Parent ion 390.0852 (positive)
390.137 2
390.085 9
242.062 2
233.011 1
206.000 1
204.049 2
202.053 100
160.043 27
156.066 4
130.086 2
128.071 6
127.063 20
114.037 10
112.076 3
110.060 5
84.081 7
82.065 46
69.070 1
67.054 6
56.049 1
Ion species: [M+H]+
What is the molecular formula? C14H14F3N5O3S
What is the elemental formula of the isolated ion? C14H15F3N5O3S+
Assigned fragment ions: 114.037 C5H8NS+; 84.081 C5H10N+; 82.065 C5H8N+
Any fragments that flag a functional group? 84.081 = tetrahydropyridinium (piperidine type)
What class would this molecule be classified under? Organoheterocyclic compounds > Triazolopyridazines
Compound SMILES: n1nc(C(F)(F)F)n2nc(SCC(=O)N3CCC(C(=O)O)CC3)ccc12
Instrument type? Orbitrap ID-X
Which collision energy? NCE 20/30/60 merged
